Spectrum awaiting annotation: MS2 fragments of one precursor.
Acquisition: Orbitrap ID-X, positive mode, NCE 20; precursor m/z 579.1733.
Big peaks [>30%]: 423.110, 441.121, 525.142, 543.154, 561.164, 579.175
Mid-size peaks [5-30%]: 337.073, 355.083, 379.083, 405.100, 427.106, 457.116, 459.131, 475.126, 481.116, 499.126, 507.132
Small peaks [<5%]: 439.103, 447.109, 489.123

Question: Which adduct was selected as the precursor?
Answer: [M+H]+
Question: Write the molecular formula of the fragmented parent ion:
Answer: C27H31O14+
Question: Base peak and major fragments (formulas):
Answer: 561.164 C27H29O13+; 543.154 C27H27O12+; 525.142 C27H25O11+; 481.116 C25H21O10+; 475.126 C23H23O11+
Question: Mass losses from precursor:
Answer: H2O (water) to 561.164, H4O2 (two waters) to 543.154
Question: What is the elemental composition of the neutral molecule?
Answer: C27H30O14
Question: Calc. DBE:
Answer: 13
Question: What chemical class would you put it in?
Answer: Phenylpropanoids and polyketides / Flavonoids
Question: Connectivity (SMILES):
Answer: CC1OC(c2c(O)c(C3OC(CO)C(O)C(O)C3O)c3oc(-c4ccc(O)cc4)cc(=O)c3c2O)C(O)C(O)C1O
Question: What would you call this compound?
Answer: Isoviolanthin
Question: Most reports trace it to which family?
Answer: Marattiaceae
